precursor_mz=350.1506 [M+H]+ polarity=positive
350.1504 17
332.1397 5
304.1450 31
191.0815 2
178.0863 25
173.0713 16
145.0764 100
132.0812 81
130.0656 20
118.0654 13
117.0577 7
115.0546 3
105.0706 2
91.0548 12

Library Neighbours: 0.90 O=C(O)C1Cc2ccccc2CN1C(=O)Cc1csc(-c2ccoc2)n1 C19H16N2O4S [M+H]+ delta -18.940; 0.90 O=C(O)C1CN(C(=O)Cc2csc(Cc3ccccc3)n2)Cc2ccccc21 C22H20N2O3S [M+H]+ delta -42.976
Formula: C20H19N3O3
Fragments: 304.1450 C19H18N3O+, 145.0764 C9H9N2+, 132.0812 C9H10N+
Groups: carboxylic acid; amide; benzene ring; pyrazole
Smiles: Cn1nc(CC(=O)N2Cc3ccccc3CC2C(=O)O)c2ccccc21
Name: 2-[2-(1-methyl-1H-indazol-3-yl)acetyl]-1,2,3,4-tetrahydroisoquinoline-3-carboxylic acid
Instrument: Bruker timsTOF Pro 2
Collision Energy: 20/40/60 eV combined
Ccs: 180.1
